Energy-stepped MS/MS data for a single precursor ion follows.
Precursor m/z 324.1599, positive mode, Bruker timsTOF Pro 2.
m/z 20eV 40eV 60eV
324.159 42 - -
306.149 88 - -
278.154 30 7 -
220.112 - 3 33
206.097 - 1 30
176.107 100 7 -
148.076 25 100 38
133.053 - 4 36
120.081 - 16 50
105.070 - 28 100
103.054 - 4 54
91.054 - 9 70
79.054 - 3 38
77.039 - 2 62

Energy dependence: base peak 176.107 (C11H14NO+) at low CE -> 105.070 (C8H9+) at high CE.
Determine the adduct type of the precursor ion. [M+H]+
Annotate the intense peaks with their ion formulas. 306.149 C20H20NO2+; 278.154 C19H20NO+; 220.112 C16H14N+; 176.107 C11H14NO+; 148.076 C9H10NO+; 120.081 C8H10N+; 105.070 C8H9+; 103.054 C8H7+
Formula: C20H21NO3
Give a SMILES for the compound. C1c2ccccc2C(=O)OC1C(=O)N(CC)c1cc(C)ccc1C
